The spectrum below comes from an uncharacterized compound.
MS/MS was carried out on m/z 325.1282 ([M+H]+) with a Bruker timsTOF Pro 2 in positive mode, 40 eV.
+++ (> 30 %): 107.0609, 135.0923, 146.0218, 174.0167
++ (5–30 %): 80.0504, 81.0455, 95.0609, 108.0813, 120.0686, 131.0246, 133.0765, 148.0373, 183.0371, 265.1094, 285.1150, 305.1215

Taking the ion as [M+H]+, the neutral mass is 325.1282 - 1.0073 = 324.1209 Da.
Formula: C15H15F3N4O, +3.5 ppm, RDBE 9 (one of 52 candidates at 10 ppm).
Annotated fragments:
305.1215 C15H15F2N4O+, loss of hydrogen fluoride (FH)
285.1150 C15H14FN4O+, loss of F2H2
183.0371 C8H5F2N2O+, loss of C7H11FN2
174.0167 C7H3F3NO+, loss of C8H13N3
148.0373 C6H5F3N+, loss of C9H11N3O
146.0218 C6H3F3N+, loss of C9H13N3O
131.0246 C7H3N2O+, loss of C8H13F3N2
107.0609 C6H7N2+, loss of C9H9F3N2O
95.0609 C5H7N2+, loss of C10H9F3N2O
Proposed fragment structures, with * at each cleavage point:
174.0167 *C(=O)c1ccncc1C(F)(F)F
148.0373 *c1ccncc1C(F)(F)F
146.0218 *c1ccncc1C(F)(F)F
Identification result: 4-[4-(1H-pyrazol-5-yl)piperidine-1-carbonyl]-3-(trifluoromethyl)pyridine (C15H15F3N4O) with SMILES c1cc(C2CCN(C(=O)c3ccncc3C(F)(F)F)CC2)[nH]n1.
